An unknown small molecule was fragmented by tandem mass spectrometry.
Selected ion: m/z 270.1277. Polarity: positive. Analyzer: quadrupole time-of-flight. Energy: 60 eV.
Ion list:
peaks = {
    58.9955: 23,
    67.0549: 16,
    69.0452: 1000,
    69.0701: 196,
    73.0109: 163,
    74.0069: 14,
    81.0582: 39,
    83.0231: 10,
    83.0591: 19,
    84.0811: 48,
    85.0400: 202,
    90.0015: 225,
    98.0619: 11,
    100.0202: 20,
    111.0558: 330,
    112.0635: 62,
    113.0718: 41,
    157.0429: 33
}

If [M+H]+ is correct, the neutral compound is 270.1277 - 1.0073 = 269.1204 Da.
At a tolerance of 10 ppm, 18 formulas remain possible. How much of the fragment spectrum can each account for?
C10H13F2N7 +1.4 ppm, 90%
C9H20FN3O3S -1.9 ppm, 84%
C12H19N3O2S +2.3 ppm, 100%
C7H14F3N7O -2.9 ppm, 91%
C7H20ClN7S +5.5 ppm, 82%
Unlike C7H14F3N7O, C12H19N3O2S can explain m/z 73.0109, namely as C3H5S+.
The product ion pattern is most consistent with C12H19N3O2S (mass error +2.3 ppm, RDBE 5).
Product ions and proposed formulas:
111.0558 C5H7N2O+, loss of C7H13NOS
90.0015 C2H4NOS+, loss of C10H16N2O
85.0400 C3H5N2O+, loss of C9H15NOS
69.0701 C5H9+, loss of C7H11N3O2S
69.0452 C3H5N2+, loss of C9H15NO2S
Bond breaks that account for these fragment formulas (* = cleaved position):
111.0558 *C(C)c1nc(C)no1
90.0015 *NC(=O)CS*
85.0400 *c1nc(C)no1
69.0701 *C1CCCC1
The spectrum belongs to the C12H19N3O2S compound Cc1noc(C(C)SCC(=O)NC2CCCC2)n1.
